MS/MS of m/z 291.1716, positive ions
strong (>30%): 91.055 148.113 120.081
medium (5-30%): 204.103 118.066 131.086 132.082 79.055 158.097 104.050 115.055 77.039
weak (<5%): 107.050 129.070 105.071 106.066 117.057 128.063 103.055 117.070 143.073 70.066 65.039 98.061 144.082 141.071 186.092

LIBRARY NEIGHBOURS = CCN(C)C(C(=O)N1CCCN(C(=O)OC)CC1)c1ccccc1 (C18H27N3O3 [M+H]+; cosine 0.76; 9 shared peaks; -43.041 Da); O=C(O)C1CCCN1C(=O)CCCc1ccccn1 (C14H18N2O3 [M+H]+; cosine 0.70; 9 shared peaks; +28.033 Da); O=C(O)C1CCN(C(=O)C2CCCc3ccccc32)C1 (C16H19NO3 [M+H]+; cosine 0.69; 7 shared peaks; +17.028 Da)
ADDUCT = [M+H]+
FORMULA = C16H22N2O3
PRECURSOR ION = C16H23N2O3+
SMILES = CCN(C)C(C(=O)N1CCC(C(=O)O)C1)c1ccccc1
NAME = 1-{2-[ethyl(methyl)amino]-2-phenylacetyl}pyrrolidine-3-carboxylic acid
INSTRUMENT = Bruker timsTOF Pro 2
COLLISION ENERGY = 60 eV
CCS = 166.2
